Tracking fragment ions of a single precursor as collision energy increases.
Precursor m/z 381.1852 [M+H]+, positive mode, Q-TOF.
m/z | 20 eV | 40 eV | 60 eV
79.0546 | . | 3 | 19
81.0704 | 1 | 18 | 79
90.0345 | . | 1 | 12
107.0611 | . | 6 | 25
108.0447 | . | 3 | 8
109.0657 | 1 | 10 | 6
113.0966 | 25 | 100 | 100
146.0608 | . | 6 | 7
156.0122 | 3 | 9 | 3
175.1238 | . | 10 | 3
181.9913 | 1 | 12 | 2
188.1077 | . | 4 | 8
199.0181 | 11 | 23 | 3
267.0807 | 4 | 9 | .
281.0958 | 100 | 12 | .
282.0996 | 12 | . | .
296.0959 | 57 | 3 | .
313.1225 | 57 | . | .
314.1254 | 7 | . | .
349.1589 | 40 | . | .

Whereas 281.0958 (C13H17N2O3S+) is the most intense fragment under gentle conditions, 113.0966 (C7H13O+) prevails under harsh ones.
Q: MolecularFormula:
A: C19H28N2O4S
Q: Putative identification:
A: N-[4-(cyclopentylsulfamoyl)phenyl]-1-methoxycyclohexane-1-carboxamide
Q: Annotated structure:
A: COC1(C(=O)Nc2ccc(S(=O)(=O)NC3CCCC3)cc2)CCCCC1
